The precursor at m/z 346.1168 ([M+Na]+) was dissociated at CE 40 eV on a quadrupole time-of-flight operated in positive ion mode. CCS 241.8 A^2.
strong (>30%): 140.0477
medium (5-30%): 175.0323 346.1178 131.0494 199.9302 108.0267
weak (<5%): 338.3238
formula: C18H17N3O3
name: (2S)-1-{[2-(furan-2-yl)-5-methyl-1,3-oxazol-4-yl]methyl}-2,3-dihydro-1H-indole-2-carboxamide
smiles: c12ccccc1N(Cc1nc(-c3ccco3)oc1C)C(C(N)=O)C2
